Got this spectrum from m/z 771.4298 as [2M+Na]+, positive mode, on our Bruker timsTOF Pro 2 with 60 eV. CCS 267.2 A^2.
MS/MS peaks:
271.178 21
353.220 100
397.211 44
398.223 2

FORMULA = C21H30N2O4
FRAGMENTS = 397.211 C21H30N2NaO4+; 353.220 C20H30N2NaO2+; 271.178 C15H24N2NaO+
SMILES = O=C(N1CCN(C(=O)C2(C(=O)O)CCC2)CC1)C12CC3CC(CC(C3)C1)C2
